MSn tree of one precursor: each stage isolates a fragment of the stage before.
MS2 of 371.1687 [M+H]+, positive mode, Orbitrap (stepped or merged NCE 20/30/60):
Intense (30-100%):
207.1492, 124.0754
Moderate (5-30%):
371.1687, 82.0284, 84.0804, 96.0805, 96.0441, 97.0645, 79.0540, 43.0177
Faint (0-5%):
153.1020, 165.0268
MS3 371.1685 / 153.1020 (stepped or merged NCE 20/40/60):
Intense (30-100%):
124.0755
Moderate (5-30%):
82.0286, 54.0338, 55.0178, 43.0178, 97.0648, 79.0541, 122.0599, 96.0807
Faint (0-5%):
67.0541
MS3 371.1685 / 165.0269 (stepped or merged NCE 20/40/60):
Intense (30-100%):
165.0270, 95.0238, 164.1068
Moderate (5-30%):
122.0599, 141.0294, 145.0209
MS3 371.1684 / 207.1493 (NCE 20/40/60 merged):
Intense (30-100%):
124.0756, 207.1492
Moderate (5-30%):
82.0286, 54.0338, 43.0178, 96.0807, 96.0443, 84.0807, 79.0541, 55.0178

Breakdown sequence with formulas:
C17H22F3N4O2+, minus C9H9F3N2O gives C8H13N2O+
C17H22F3N4O2+, minus C12H18N2O gives C5H4F3N2O+
C17H22F3N4O2+, minus C5H3F3N2O gives C12H19N2O+
{"formula": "C17H21F3N4O2", "smiles": "CC(C)c1ocnc1CN1CCC(Oc2nccc(C(F)(F)F)n2)CC1"}
